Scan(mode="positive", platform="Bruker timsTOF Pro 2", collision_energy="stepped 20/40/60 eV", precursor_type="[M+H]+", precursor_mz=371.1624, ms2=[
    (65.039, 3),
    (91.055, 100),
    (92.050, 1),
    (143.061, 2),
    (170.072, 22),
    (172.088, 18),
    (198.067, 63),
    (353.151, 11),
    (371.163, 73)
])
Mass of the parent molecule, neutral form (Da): 370.1542. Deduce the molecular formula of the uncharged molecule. C21H18N6O. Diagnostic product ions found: 91.055 = benzyl/tropylium. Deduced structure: c1ccc(Cn2ccc(NC(=O)c3ccc(Nc4ncccn4)cc3)n2)cc1.
